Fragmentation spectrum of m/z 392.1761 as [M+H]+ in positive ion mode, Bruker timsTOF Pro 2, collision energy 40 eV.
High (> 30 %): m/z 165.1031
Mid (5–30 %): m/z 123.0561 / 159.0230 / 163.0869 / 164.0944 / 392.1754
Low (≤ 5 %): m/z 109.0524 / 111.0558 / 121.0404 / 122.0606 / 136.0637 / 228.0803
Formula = C18H25N5O3S
Smiles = Cc1cnn(C)c1S(=O)(=O)N1CCC(Oc2cccnc2N2CCCC2)C1
